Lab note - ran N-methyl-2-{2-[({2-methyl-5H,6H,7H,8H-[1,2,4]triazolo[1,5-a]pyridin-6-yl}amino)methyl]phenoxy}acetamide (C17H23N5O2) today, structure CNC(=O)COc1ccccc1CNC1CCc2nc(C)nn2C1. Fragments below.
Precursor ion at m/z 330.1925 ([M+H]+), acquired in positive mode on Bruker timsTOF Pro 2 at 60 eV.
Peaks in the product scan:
strong (>30%): 107.050 91.055
medium (5-30%): 77.039 134.060 136.087 79.055 121.065 109.064 110.071 135.069 134.071 118.065
Ion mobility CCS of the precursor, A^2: 171.9
